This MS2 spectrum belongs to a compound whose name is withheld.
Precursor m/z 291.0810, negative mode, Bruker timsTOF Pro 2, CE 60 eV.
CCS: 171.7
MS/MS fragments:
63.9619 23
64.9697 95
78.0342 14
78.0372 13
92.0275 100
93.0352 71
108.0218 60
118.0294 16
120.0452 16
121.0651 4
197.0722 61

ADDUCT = [M-H]-
FORMULA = C14H16N2O3S
GROUPS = sulfonamide; benzene ring; pyridine
SMILES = CCOc1ccc(S(=O)(=O)NCc2cccnc2)cc1
NAME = 4-ethoxy-N-[(pyridin-3-yl)methyl]benzene-1-sulfonamide
